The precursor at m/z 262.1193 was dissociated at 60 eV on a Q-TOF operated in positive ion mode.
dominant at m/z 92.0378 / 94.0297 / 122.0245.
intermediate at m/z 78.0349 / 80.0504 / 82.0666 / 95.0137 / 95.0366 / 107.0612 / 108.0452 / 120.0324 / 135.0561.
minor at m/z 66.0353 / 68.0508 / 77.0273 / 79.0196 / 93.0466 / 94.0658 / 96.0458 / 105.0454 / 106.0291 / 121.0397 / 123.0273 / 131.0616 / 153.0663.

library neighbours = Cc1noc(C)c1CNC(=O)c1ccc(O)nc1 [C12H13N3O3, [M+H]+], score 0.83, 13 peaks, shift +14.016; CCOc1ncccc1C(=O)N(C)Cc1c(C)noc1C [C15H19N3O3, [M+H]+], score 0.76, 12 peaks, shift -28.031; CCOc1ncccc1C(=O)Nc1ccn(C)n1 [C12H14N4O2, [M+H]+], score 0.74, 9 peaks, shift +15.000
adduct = [M+H]+
formula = C13H15N3O3
precursor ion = C13H16N3O3+
fragments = 122.0245 C6H4NO2+, 94.0297 C5H4NO+, 92.0378 C5H4N2+
smiles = Cc1noc(C)c1CN(C)C(=O)c1ccc(O)nc1
